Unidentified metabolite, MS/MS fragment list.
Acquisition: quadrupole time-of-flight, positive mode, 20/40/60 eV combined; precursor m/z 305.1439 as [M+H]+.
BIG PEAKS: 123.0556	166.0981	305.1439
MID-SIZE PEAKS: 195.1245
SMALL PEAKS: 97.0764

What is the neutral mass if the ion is [M+H]+? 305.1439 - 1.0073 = 304.1366 Da.
For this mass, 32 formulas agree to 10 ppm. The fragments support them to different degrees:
C10H15F3N8 -1.8 ppm, 100%
C15H20N4OS +2.8 ppm, 100%
C11H20N4O6 -5.5 ppm, 100%
C12H18F2N4O3 +6.3 ppm, 100%
C12H16N8O2 -9.9 ppm, 100%
Spectrum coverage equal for C15H20N4OS and C10H15F3N8. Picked C15H20N4OS, +2.8 ppm, RDBE 8.
Major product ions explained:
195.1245 C9H15N4O+, loss of C6H6S
166.0981 C8H12N3O+, loss of C7H9NS
123.0556 C6H7N2O+, loss of C9H14N2S
Bond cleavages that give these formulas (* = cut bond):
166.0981 *CCNC(=O)c1cc(C)nn1C
123.0556 *C(=O)c1cc(C)nn1C
Taken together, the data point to Cc1cc(C(=O)NCCN2CCc3sccc3C2)n(C)n1 (C15H20N4OS).
